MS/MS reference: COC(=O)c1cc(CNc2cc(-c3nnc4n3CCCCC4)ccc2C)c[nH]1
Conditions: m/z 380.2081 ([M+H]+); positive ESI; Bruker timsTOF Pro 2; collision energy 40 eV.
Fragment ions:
abundant [above 30% of base peak]:
348.182 [C20H22N5O+],242.153
less abundant [5-30%]:
255.161 [C15H19N4+]
low abundance [below 5%]:
380.208 [C21H26N5O2+],320.187 [C19H22N5+],106.029 [C6H4NO+]
CCS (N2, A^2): 191.6
